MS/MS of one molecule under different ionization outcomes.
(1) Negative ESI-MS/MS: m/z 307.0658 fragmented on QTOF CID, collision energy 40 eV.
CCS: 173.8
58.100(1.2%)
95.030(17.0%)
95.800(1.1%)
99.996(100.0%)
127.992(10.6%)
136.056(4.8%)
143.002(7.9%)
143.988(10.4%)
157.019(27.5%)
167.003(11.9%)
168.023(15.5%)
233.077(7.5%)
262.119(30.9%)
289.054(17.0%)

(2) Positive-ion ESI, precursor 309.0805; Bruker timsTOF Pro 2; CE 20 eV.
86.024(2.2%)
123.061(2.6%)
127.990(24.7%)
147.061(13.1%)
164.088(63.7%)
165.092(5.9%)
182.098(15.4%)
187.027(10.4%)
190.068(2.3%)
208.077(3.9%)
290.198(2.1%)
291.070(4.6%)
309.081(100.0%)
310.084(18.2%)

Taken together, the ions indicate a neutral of 308.0731 from 307.0658 as [M-H]-, 308.0732 from 309.0805 as [M+H]+.
Give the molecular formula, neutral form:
C15H14ClFN2O2
Assign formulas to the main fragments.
from the [M+H]+ precursor, 187.027 C7H8ClN2O2+; 182.098 C10H13FNO+; 164.088 C10H11FN+; 147.061 C10H8F+; 127.990 C5H3ClNO+
Which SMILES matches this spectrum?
O=C(c1cc(Cl)c[nH]1)N1CC(O)CC1c1cccc(F)c1
